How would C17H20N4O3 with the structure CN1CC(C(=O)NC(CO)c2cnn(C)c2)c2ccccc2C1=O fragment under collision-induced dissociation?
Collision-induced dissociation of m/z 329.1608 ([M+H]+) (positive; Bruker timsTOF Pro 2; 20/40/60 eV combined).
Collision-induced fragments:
> 30 %: [125.0717]
5–30 %: [95.0608,96.0685,97.0762,160.0767,205.0978]
≤ 5 %: [162.0559,247.1084,286.1193]
